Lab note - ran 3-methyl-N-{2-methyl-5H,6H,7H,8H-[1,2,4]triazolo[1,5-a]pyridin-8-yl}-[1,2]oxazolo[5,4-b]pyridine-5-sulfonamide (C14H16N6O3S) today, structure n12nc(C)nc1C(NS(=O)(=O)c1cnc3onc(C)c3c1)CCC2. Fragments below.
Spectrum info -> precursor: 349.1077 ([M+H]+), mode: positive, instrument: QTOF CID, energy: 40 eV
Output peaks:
big peaks (over 30%) | 136.0876 [C7H10N3+]
mid-size peaks (5 to 30%) | 68.0495 [C4H6N+], 69.0445, 105.0701
CCS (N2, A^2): 183.3
